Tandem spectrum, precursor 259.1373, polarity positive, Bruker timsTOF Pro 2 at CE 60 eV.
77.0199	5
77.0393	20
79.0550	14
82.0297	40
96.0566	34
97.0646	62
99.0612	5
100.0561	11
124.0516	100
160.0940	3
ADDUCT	[M+H]+
FORMULA	C11H16F2N4O
FRAGMENTS	124.0516 C5H6N3O+, 100.0561 C5H7FN+, 99.0612 C6H8F+, 97.0646 C6H9O+, 82.0297 C4H4NO+
RDBE	5
SMILES	n1cc(CC(=O)N2CCC(C(F)F)CC2)n(C)n1
